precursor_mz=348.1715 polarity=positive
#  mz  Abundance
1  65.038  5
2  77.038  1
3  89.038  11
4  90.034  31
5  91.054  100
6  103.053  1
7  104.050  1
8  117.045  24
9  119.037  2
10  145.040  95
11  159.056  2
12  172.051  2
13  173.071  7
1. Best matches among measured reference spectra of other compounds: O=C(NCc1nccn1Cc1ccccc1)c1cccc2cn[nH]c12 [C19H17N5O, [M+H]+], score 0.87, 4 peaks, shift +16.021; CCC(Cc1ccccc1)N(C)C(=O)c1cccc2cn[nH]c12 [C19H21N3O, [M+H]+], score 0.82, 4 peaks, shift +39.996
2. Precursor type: [M+H]+
3. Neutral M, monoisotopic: 347.1634
4. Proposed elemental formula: C21H21N3O2
5. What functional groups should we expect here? amide, benzene ring
6. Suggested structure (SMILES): c12ccccc1n(CC)nc(C(=O)N(Cc1ccccc1)C1CC1)c2=O
7. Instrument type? Bruker timsTOF Pro 2
8. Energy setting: 60 eV
9. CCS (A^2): 179.5
